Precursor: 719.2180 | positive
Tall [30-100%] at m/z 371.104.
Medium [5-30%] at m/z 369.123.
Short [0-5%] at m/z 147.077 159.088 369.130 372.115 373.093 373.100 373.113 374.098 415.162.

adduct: [2M+Na]+
formula: C17H20N2O4S
groups: amide, sulfonamide, benzene ring
smiles: CN(CC(=O)NCc1ccc(Oc2ccccc2)cc1)S(C)(=O)=O
instrument: Bruker timsTOF Pro 2
collision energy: stepped 20/40/60 eV
ccs: 260.7
